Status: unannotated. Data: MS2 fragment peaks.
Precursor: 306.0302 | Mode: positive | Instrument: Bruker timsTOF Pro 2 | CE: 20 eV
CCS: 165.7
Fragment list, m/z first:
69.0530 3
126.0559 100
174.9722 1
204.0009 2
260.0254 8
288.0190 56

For [M+H]+ the neutral molecule weighs 306.0302 - 1.0073 = 305.0229.
Accurate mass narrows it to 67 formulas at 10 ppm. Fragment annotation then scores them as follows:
C12H8F4NO2P +0.1 ppm, 98%
C8H8FN5O5S -0.3 ppm, 98%
C6H10F3N5O2S2 +0.4 ppm, 98%
C12H13Cl2NO4 +2.5 ppm, 98%
C11H7N5O4S +3.4 ppm, 98%
The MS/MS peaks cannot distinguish C12H13Cl2NO4 from C11H7N5O4S. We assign C12H13Cl2NO4 (+2.5 ppm error, RDBE 6).
Key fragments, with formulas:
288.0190 C12H12Cl2NO3+, loss of water (H2O)
260.0254 C11H12Cl2NO2+, loss of formic acid (or H2O + CO) (CH2O2)
126.0559 C6H8NO2+, loss of C6H6Cl2O2
Substructure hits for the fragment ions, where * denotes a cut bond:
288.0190 *C(=O)C(C)CNC(=O)COc1ccc(Cl)cc1Cl
260.0254 *C(C)CNC(=O)COc1ccc(Cl)cc1Cl
126.0559 *CC(=O)NCC(C)C(*)=O
Solution: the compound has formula C12H13Cl2NO4 and SMILES CC(CNC(=O)COc1ccc(Cl)cc1Cl)C(=O)O.
